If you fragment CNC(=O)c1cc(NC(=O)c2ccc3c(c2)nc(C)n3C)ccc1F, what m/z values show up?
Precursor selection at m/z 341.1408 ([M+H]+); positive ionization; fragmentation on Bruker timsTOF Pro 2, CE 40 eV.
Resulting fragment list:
145.0767	204
147.0565	28
147.0926	166
164.0150	117	C8H3FNO2+
173.0721	999
256.0888	55
282.1043	108	C16H13FN3O+
310.0998	374	C17H13FN3O2+
CCS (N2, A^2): 178.0
